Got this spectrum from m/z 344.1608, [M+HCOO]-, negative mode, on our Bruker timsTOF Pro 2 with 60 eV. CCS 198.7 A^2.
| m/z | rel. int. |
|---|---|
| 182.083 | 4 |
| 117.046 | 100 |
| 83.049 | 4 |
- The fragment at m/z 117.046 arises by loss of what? C11H17NO4
- Formula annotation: C17H21N3O2
- Anyone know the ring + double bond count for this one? 9
- Substructures: amide, aniline nitrogen, nitrile, benzene ring, piperidine
- Enter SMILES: N#Cc1ccc(N2CCC(C3OCCC3C(N)=O)CC2)cc1
